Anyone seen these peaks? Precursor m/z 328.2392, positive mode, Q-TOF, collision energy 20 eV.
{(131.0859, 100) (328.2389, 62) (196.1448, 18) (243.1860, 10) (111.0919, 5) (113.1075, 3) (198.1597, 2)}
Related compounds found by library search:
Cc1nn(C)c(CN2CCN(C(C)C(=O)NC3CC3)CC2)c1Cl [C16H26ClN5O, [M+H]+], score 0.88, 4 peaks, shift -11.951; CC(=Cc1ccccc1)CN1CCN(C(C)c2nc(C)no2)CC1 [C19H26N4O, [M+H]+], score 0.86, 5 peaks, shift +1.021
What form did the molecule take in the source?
[M+H]+
Which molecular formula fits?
C20H29N3O
Annotate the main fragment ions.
243.1860 C16H23N2+; 196.1448 C10H18N3O+; 131.0859 C10H11+; 111.0919 C6H11N2+
Which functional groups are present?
amide, tertiary amine, benzene ring, piperazine
Which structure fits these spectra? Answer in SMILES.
CC(=Cc1ccccc1)CN1CCN(C(C)C(=O)NC2CC2)CC1
